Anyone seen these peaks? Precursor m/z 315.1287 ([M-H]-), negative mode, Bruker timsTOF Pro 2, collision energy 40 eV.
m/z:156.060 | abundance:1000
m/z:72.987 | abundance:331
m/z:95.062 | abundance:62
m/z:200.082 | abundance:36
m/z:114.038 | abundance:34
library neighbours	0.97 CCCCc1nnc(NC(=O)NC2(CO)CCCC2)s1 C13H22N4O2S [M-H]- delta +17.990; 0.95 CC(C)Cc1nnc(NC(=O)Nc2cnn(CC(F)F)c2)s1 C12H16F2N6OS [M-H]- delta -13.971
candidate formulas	C16H20N4OS (+0.6 ppm), C14H25N2O2PS (-4.6 ppm), C11H20F4N4S (+4.7 ppm), C9H25N4O4PS (+8.1 ppm), C16H25FOS2 (+9.1 ppm); 43 CHNOPSFCl formulas within 10 ppm
formula	C16H20N4OS
fragments	156.060 C6H10N3S-
smiles	CC(C)Cc1nnc(NC(=O)NC2Cc3ccccc3C2)s1
